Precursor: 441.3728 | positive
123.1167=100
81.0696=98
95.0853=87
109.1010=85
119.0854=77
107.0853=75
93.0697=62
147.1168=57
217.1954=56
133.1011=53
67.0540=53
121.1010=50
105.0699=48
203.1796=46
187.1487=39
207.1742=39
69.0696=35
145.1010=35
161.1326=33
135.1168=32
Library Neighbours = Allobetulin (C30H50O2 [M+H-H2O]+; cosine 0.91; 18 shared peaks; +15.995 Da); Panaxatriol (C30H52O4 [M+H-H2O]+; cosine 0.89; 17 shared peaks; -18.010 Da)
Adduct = [M+H-2H2O]+
Candidate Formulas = C30H52O4 (+0.2 ppm), C21H46F2N10 (-1.8 ppm), C31H53FS (+3.0 ppm); 11 CHNOPSFCl formulas within 5 ppm
Formula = C30H52O4
Fragments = 123.1167 C9H15+; 119.0854 C9H11+; 109.1010 C8H13+; 95.0853 C7H11+; 81.0696 C6H9+
Smiles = OC1CC2(C)C(CC(O)C3C(C(C)(O)CCC=C(C)C)CCC32C)C2(C)CCC(O)C(C)(C)C12
Name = Protopanaxatriol
Main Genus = Panax
Instrument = Orbitrap ID-X
Collision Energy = NCE 20/30/60 merged
